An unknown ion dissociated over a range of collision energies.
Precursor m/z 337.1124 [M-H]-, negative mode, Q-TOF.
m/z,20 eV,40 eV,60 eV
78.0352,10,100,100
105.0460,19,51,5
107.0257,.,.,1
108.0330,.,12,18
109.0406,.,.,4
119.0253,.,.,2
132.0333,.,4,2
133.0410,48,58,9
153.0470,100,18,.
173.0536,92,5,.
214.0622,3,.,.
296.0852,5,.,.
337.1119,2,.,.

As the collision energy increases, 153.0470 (C7H6FN2O-) gives way to 78.0352 (C5H4N-) as the dominant ion.
Major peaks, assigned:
173.0536 C7H7F2N2O-, 153.0470 C7H6FN2O-, 133.0410 C7H5N2O-, 108.0330 C5H4N2O-, 105.0460 C6H5N2-, 78.0352 C5H4N-
Formula:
C15H16F2N4O3
Translate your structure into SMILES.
Cc1noc(C2CC2)c1NC(=O)Nc1cccnc1OCC(F)F
